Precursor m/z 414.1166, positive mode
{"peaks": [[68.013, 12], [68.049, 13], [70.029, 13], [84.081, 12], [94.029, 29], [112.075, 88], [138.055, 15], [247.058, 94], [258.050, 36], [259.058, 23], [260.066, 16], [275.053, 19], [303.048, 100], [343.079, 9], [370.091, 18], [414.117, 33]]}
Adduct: [M+H]+
Formula: C25H19NO3S
Fragments: 370.091 C23H16NO2S+, 70.029 C3H4NO+, 68.049 C4H6N+
Class: Dibenzothiophenes
Smiles: O=c1cc(N2CCOCC2)oc2c(-c3cccc4c3sc3ccccc34)cccc12
Instrument: Orbitrap ID-X
Collision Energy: NCE 60%
